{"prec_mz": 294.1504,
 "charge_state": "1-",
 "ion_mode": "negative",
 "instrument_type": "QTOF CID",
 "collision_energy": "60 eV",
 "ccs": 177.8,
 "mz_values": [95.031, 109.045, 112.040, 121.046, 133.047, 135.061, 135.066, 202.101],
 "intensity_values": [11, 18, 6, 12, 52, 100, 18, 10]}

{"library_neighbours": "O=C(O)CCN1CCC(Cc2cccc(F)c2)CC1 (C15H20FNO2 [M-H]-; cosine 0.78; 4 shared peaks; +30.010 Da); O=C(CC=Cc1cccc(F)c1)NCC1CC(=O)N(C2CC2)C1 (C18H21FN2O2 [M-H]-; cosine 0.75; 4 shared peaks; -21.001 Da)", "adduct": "[M-H]-", "formula": "C16H22FNO3", "fragments": "135.061 C9H8F-; 133.047 C9H6F-; 109.045 C7H6F-", "smiles": "CC(O)(CN1CCC(Cc2ccc(F)cc2)CC1)C(=O)O"}
